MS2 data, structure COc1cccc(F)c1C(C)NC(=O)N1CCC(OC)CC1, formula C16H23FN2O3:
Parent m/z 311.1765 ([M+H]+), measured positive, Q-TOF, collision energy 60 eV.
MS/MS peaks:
strong (>30%): 103.055 77.039 [C6H5+]
medium (5-30%): 153.072 [C9H10FO+] 138.048 [C8H7FO+] 137.040 [C8H6FO+] 123.061 [C8H8F+] 118.042 109.045 [C7H6F+] 102.047 [C8H6+] 101.039 [C8H5+] 97.045 [C6H6F+] 84.081 [C5H10N+]
weak (<5%): 133.066 110.054 [C7H7F+] 90.047 70.066 [C4H8N+]
CCS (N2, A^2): 172.3
